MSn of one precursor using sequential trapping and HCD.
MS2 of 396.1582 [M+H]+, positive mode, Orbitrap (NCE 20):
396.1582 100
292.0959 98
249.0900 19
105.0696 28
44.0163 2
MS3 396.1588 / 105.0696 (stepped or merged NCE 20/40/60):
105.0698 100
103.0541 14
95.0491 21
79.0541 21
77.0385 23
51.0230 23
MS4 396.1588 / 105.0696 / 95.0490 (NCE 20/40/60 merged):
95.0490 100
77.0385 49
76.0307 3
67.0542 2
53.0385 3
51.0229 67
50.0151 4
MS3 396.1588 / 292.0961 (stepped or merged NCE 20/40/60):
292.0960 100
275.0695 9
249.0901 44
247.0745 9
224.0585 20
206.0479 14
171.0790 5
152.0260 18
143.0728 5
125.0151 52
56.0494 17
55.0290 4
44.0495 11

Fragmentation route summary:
C21H23ClN5O+, minus C13H14ClN5O gives C8H9+
C21H23ClN5O+, minus C8H8 gives C13H15ClN5O+
Molecular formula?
C21H22ClN5O
Proposed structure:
CC(NC(=O)N1CCn2c(Cc3ccccc3Cl)nnc2C1)c1ccccc1
